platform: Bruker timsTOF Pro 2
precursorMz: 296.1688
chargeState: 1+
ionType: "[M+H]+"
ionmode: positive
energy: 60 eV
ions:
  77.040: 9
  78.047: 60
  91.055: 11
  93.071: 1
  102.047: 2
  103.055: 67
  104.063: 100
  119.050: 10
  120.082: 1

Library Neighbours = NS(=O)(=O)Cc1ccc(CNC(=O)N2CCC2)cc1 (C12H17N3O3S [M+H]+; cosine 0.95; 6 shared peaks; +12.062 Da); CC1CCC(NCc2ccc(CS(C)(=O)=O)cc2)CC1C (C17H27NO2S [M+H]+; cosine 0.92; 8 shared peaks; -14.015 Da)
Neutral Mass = 295.1606
Candidate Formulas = C11H20F3N5O (-1.6 ppm), C16H25NO2S (+3.1 ppm), C9H22FN7OS (+8.4 ppm); 14 CHNOPSFCl formulas within 10 ppm
Formula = C16H25NO2S
Precursor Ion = C16H26NO2S+
Fragments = 104.063 C8H8+, 103.055 C8H7+, 91.055 C7H7+, 78.047 C6H6+, 77.040 C6H5+
Smiles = CCC(NCc1cccc(CS(C)(=O)=O)c1)C1CCC1
